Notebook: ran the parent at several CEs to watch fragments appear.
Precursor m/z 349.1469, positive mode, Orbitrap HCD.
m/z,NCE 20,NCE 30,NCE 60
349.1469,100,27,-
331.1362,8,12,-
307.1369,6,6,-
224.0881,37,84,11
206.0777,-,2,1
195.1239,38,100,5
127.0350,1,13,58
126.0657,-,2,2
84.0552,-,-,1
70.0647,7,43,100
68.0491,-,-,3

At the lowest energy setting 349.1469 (C17H19F2N4O2+) is the base peak; at the highest, 70.0647 (C4H8N+) is.
Q: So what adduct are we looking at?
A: [M+H]+
Q: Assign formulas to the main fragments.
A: 331.1362 C17H17F2N4O+, 224.0881 C12H12F2NO+, 195.1239 C9H15N4O+, 127.0350 C7H5F2+, 70.0647 C4H8N+
Q: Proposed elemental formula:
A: C17H18F2N4O2
Q: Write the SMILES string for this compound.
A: CC(=O)Nc1cnn(C2CCN(C(=O)Cc3ccc(F)cc3F)C2)c1
